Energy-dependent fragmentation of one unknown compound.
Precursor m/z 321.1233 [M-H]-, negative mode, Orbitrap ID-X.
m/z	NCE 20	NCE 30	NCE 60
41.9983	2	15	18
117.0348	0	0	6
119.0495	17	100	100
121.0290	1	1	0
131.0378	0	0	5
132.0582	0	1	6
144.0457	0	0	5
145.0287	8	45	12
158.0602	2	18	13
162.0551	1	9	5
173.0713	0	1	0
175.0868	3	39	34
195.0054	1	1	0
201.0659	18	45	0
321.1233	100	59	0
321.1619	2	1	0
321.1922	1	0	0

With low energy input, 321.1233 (C19H17N2O3-) is the prominent product ion; with high energy input, 119.0495 (C8H7O-) is.
Fragments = 201.0659 C11H9N2O2-; 175.0868 C10H11N2O-; 158.0602 C10H8NO-; 145.0287 C9H5O2-; 119.0495 C8H7O-; 41.9983 CNO-
Formula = C19H18N2O3
Class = Indoles and derivatives
Smiles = O=C(C=Cc1ccc(O)cc1)NCCc1c[nH]c2ccc(O)cc12
Name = N-(p-Coumaroyl) Serotonin
Main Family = Asteraceae
